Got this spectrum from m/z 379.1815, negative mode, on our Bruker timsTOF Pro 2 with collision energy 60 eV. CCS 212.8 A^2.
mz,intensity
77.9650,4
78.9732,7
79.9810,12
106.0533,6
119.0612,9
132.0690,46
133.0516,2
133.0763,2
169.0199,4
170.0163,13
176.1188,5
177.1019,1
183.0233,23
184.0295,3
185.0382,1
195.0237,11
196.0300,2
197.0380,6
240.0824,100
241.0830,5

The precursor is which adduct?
[M-H]-
Molecular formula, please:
C18H28N4O3S
Suggested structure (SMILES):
CC1(C)CCCC1NC(=O)N1CCN(c2ccc(S(N)(=O)=O)cc2)CC1
Q: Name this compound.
N-(2,2-dimethylcyclopentyl)-4-(4-sulfamoylphenyl)piperazine-1-carboxamide
